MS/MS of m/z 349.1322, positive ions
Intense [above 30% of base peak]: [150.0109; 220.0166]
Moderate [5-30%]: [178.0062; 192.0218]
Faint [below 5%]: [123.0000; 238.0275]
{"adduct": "[M+H]+", "candidate_formulas": "C18H21ClN2O3 (+2.5 ppm), C13H21FN4O4S (-5.3 ppm), C13H18F6N2O2 (-6.7 ppm), C12H21F4N2O3P (+6.7 ppm); 90 CHNOPSFCl formulas within 10 ppm", "formula": "C18H21ClN2O3", "smiles": "N1(C(=O)c2nc(-c3ccc(Cl)cc3)oc2C)CCC(OCC)CC1", "name": "1-[2-(4-chlorophenyl)-5-methyl-1,3-oxazole-4-carbonyl]-4-ethoxypiperidine", "instrument": "Bruker timsTOF Pro 2", "collision_energy": "40 eV", "ccs": "186.1"}
